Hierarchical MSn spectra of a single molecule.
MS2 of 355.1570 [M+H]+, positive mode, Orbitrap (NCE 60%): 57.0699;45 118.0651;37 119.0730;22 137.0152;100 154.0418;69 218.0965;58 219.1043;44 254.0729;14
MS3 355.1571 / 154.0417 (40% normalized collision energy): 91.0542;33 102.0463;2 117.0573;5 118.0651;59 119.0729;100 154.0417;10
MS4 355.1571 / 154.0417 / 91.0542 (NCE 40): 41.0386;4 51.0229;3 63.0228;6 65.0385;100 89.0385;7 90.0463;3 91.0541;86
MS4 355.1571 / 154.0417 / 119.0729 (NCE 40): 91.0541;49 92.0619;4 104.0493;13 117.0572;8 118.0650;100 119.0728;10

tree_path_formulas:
C21H24ClN2O+, minus C13H15NO gives C8H9ClN+, minus CH2ClN gives C7H7+
C21H24ClN2O+, minus C13H15NO gives C8H9ClN+, minus Cl gives C8H9N+
1. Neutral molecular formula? C21H23ClN2O
2. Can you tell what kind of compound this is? Indoles and derivatives / Indoles
3. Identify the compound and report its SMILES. CC(C)CC(=O)NCC(c1ccccc1Cl)c1c[nH]c2ccccc12
4. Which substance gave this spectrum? N-[2-(2-chlorophenyl)-2-(1H-indol-3-yl)ethyl]-3-methylbutanamide
